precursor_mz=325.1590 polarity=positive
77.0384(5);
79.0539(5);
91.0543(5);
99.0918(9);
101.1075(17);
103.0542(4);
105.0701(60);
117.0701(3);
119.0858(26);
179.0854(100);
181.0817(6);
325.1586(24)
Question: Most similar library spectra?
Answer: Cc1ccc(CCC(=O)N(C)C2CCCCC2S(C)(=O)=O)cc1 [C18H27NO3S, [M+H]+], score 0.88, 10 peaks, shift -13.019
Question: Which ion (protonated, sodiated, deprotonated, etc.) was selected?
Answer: [M+H]+
Question: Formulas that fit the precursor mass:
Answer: C13H25FN2O4S (-0.6 ppm), C11H19F3N6O2 (-1.3 ppm), C16H24N2O3S (+3.0 ppm); 39 CHNOPSFCl formulas within 10 ppm
Question: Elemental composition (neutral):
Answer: C16H24N2O3S
Question: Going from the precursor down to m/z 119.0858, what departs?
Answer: C7H14N2O3S
Question: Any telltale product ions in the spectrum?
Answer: 91.0543 = benzyl/tropylium, 77.0384 = phenyl
Question: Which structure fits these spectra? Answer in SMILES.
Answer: Cc1ccc(CCC(=O)N2CCCN(S(C)(=O)=O)CC2)cc1
Question: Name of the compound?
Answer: 1-(4-methanesulfonyl-1,4-diazepan-1-yl)-3-(4-methylphenyl)propan-1-one
Question: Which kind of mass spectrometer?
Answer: Bruker timsTOF Pro 2
Question: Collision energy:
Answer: 20/40/60 eV combined
Question: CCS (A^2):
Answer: 171.7
